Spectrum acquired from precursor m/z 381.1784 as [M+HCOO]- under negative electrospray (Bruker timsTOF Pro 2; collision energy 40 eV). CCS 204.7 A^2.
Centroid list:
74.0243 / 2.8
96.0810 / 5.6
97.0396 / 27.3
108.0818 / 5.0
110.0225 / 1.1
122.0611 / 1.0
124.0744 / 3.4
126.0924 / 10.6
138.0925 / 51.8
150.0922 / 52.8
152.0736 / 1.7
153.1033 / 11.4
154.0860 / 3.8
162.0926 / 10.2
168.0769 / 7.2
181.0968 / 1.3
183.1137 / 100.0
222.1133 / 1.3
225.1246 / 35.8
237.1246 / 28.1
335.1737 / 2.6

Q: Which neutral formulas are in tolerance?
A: C16H24N4O4 (+1.3 ppm), C9H21F5N8 (-2.2 ppm), C16H27ClF2N2O (+6.5 ppm); 29 CHNOPSFCl formulas within 10 ppm
Q: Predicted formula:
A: C16H24N4O4
Q: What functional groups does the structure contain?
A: amide; pyrrolidine
Q: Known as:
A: (3aR,7aR)-N-methyl-2-[4-(3-methyl-1,2,4-oxadiazol-5-yl)butanoyl]-octahydropyrano[3,4-c]pyrrole-7a-carboxamide
Q: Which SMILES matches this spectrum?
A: CNC(=O)C12CCOCC1CN(C(=O)CCCc1nc(C)no1)C2
